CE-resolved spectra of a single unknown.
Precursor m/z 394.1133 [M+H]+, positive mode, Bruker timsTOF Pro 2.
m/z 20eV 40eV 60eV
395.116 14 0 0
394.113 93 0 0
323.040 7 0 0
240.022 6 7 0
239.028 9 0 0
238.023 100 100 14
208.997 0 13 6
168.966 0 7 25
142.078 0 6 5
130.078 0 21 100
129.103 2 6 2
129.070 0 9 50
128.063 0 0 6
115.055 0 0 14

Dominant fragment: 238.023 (C11H13BrN+) at low energy, 130.078 (C10H10+) at high energy.
{"formula": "C18H24BrN3O2", "smiles": "c1ccc(Br)cc1C1CCCN1CC(=O)NCC(=O)N1CCCC1"}
